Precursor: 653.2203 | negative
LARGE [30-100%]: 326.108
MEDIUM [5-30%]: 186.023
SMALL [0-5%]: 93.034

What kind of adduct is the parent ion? [2M-H]-. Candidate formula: C15H21NO5S. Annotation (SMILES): COc1ccc(S(=O)(=O)NCC2CCC(C(=O)O)CC2)cc1. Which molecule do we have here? 4-[(4-methoxybenzenesulfonamido)methyl]cyclohexane-1-carboxylic acid. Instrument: Bruker timsTOF Pro 2. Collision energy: stepped 20/40/60 eV. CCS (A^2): 244.7.
